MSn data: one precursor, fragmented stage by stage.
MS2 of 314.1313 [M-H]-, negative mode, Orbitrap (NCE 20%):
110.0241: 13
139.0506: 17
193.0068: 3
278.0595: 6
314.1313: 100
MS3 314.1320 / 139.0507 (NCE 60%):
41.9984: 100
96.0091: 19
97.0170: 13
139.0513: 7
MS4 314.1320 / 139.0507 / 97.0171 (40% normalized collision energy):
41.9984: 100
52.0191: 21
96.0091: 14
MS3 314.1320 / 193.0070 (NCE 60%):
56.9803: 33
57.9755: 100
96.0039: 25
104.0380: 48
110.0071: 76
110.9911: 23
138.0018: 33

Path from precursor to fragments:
C14H18F2N3O3-, minus C8H11F2NO gives C6H7N2O2-, minus C2H4N gives C4H3NO2-
{"formula": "C14H19F2N3O3", "smiles": "O=C1NC(=O)C2CN(C(=O)NCC3CCCCC3(F)F)CC12"}
